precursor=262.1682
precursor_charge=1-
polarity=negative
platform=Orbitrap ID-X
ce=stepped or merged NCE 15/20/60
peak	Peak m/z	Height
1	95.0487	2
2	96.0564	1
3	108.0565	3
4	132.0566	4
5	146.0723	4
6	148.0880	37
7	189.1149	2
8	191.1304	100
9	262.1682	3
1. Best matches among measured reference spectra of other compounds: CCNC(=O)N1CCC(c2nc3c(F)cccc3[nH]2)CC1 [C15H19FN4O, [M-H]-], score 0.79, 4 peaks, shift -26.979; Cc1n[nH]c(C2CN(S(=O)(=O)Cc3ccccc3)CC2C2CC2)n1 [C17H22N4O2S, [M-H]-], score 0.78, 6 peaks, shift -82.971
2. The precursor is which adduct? [M-H]-
3. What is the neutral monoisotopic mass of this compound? 263.1746
4. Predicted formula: C13H21N5O
5. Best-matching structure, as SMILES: n1[nH]c(C)nc1C1CN(C(=O)NCC)CC1C1CC1
